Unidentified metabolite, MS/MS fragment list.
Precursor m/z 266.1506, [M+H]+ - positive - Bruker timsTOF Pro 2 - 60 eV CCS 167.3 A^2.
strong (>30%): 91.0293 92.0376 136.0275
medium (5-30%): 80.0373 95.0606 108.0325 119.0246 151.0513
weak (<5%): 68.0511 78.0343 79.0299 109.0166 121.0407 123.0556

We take [M+H]+, so the intact neutral weighs 266.1506 - 1.0073 = 265.1433 Da.
My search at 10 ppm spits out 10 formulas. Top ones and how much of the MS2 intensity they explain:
C13H19N3O3 +2.6 ppm, 99%
C8H20ClN7O +5.8 ppm, 51%
C7H20N7O2P +6.5 ppm, 72%
C11H16FN7 -6.8 ppm, 41%
Fragment-based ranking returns C13H19N3O3; error = +2.6 ppm, RDBE = 6.
Subformula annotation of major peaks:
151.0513 C7H7N2O2+, loss of C6H13NO
136.0275 C6H4N2O2+, loss of C7H16NO
123.0556 C6H7N2O+, loss of C7H13NO2
119.0246 C6H3N2O+, loss of C7H17NO2
108.0325 C5H4N2O+, loss of C8H16NO2
95.0606 C5H7N2+, loss of C8H13NO3
92.0376 C5H4N2+, loss of C8H16NO3
91.0293 C5H3N2+, loss of C8H17NO3
80.0373 C4H4N2+, loss of C9H16NO3
Possible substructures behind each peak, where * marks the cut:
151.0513 *C(=O)Nc1cccnc1OC
136.0275 *Oc1ncccc1NC(*)=O
123.0556 *Nc1cccnc1OC
119.0246 *C(=O)Nc1cccnc1*
Everything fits 3-(2-hydroxypropan-2-yl)-N-(2-methoxypyridin-3-yl)azetidine-1-carboxamide, C13H19N3O3, SMILES COc1ncccc1NC(=O)N1CC(C(C)(C)O)C1.
